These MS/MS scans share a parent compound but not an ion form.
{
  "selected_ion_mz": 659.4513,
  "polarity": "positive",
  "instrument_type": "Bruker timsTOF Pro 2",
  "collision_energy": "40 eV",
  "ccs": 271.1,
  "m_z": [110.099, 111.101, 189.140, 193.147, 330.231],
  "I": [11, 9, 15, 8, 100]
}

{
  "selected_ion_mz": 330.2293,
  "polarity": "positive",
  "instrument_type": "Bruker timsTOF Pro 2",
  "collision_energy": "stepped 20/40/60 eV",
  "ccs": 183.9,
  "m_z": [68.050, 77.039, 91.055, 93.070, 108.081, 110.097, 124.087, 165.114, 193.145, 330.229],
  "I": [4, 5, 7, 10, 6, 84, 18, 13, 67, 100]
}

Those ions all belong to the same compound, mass 329.2220 from 659.4513 as [2M+H]+; 329.2220 from 330.2293 as [M+H]+.
Q: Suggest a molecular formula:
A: C18H27N5O
Q: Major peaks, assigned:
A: from the [2M+H]+ precursor, 330.231 C18H28N5O+; 189.140 C12H17N2+
Q: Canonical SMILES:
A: CN(Cc1ncccn1)C1CCN(C(=O)C2CCC(C3CC3)N2)C1
